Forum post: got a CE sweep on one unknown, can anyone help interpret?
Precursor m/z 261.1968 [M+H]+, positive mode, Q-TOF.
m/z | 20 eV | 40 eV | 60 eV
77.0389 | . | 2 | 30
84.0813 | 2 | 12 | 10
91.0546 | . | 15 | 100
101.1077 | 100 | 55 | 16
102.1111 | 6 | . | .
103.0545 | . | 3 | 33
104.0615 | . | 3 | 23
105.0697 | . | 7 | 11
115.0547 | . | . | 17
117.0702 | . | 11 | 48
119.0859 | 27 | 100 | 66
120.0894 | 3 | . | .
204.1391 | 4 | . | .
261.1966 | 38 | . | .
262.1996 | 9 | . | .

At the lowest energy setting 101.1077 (C5H13N2+) is the base peak; at the highest, 91.0546 (C7H7+) is.
Question: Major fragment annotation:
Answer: 119.0859 C9H11+, 117.0702 C9H9+, 115.0547 C9H7+, 105.0697 C8H9+, 104.0615 C8H8+, 103.0545 C8H7+, 101.1077 C5H13N2+, 91.0546 C7H7+
Question: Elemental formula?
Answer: C16H24N2O
Question: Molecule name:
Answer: 3-(2-methylphenyl)-1-(2-methylpiperazin-1-yl)butan-1-one
Question: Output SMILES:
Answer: Cc1ccccc1C(C)CC(=O)N1CCNCC1C
